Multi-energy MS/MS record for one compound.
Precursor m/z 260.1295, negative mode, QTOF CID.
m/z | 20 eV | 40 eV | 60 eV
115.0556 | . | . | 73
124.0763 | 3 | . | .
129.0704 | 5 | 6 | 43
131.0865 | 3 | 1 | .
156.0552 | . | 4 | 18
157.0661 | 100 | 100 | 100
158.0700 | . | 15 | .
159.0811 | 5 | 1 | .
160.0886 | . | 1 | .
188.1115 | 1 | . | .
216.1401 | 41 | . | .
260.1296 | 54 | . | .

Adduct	[M-H]-
Fragments	216.1401 C14H18NO-; 157.0661 C11H9O-; 129.0704 C10H9-; 115.0556 C9H7-
Formula	C15H19NO3
Smiles	CCN(CC(=O)O)C(=O)C1CC1c1ccccc1C
Name	2-{N-ethyl-1-[2-(2-methylphenyl)cyclopropyl]formamido}acetic acid
